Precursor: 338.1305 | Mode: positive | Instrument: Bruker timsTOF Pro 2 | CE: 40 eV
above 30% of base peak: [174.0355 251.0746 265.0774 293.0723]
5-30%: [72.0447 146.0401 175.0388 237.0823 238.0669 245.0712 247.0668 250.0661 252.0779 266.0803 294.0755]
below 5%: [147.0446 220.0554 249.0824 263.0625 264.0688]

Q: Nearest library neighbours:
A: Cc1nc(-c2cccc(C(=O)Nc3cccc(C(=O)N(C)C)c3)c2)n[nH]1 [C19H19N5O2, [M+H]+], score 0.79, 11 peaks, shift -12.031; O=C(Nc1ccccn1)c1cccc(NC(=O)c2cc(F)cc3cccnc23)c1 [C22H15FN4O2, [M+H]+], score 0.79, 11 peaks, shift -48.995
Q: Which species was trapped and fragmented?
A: [M+H]+
Q: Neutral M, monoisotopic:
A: 337.1227
Q: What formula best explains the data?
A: C19H16FN3O2
Q: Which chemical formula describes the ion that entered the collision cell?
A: C19H17FN3O2+
Q: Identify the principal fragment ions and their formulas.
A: 293.0723 C17H10FN2O2+; 265.0774 C16H10FN2O+; 174.0355 C10H5FNO+
Q: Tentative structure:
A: CN(C)C(=O)c1cccc(NC(=O)c2cnc3ccc(F)cc3c2)c1
